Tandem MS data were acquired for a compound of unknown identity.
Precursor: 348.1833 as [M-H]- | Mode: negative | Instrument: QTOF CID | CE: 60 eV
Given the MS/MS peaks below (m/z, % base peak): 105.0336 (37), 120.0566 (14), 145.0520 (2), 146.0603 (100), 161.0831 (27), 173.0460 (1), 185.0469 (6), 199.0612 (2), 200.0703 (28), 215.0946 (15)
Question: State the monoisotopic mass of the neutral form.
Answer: 349.1903
Question: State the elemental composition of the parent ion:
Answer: C20H22N5O-
Question: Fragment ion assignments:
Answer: 215.0946 C11H11N4O-; 200.0703 C10H8N4O-; 161.0831 C8H9N4-
Question: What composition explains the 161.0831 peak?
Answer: C8H9N4-
Question: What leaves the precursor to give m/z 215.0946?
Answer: C9H11N
Question: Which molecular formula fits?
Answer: C20H23N5O
Question: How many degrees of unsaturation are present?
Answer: 12
Question: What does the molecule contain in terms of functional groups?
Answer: amide, tertiary amine, benzene ring, pyridine, pyrazole
Question: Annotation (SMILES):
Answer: Cc1nn(C)c2ncc(NC(=O)C(C)N3CCc4ccccc4C3)cc12
